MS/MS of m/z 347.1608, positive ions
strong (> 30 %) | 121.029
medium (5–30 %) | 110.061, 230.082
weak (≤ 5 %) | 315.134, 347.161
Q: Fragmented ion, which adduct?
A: [M+H]+
Q: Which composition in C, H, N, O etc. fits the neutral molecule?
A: C18H22N2O5
Q: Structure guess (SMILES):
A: COC(=O)CCN(C)C(=O)c1ccc(OCc2c(C)noc2C)cc1
Q: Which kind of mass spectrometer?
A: Bruker timsTOF Pro 2
Q: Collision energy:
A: 20 eV
Q: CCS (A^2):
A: 190.0
